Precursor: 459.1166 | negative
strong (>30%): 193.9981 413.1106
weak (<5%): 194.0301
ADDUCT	[M+HCOO]-
CANDIDATE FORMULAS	C26H20FO2P (-0.2 ppm), C17H18ClF3N6O (+0.3 ppm), C10H20F2N10O2S2 (+0.9 ppm), C15H23ClF3N4O2P (-3.7 ppm), C21H25Cl2FO3 (+4.6 ppm); 110 CHNOPSFCl formulas within 5 ppm
FORMULA	C17H18ClF3N6O
FRAGMENTS	413.1106 C17H17ClF3N6O-; 193.9981 C7H4ClF3N-
SMILES	CN1CCN(c2ncc(NC(=O)Nc3ccc(Cl)c(C(F)(F)F)c3)cn2)CC1
INSTRUMENT	Orbitrap ID-X
COLLISION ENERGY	NCE 20%
